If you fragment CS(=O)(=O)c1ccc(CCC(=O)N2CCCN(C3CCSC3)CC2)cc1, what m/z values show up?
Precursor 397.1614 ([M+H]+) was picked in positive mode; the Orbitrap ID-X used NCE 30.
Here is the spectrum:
strong (>30%): 87.026 [C4H7S+] 311.143 [C15H23N2O3S+] 397.162 [C19H29N2O3S2+]
medium (5-30%): 268.101 [C13H18NO3S+] 319.067
weak (<5%): 101.107 [C5H13N2+] 318.064
